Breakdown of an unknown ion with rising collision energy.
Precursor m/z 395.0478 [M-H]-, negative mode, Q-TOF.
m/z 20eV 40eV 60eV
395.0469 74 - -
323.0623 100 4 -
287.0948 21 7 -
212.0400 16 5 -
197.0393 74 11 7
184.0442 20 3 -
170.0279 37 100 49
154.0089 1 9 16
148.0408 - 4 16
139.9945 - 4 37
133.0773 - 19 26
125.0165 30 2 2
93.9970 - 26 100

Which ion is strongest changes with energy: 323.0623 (C15H16ClN2O2S-) at the low end, 93.9970 (CH4NO2S-) at the high end.
Annotated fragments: 323.0623 C15H16ClN2O2S-, 212.0400 C9H10NO3S-, 197.0393 C8H9N2O2S-, 170.0279 C7H8NO2S-, 148.0408 C8H6NO2-, 125.0165 C7H6Cl-, 93.9970 CH4NO2S-
Which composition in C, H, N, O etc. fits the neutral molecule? C17H17ClN2O5S
Inferred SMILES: CNS(=O)(=O)c1ccc(C(=O)N(CC(=O)O)Cc2ccc(Cl)cc2)cc1
